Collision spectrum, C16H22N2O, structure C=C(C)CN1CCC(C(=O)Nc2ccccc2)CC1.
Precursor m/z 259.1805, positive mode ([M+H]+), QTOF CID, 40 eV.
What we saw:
strong	82.065 / 138.128 / 166.123
medium	80.049 / 84.081 / 92.050 / 94.065 / 108.081 / 110.060 / 110.096 / 119.086 / 120.045 / 132.081 / 133.089 / 136.112 / 144.080 / 148.076 / 148.112 / 149.119 / 188.108
Collision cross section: 164.3
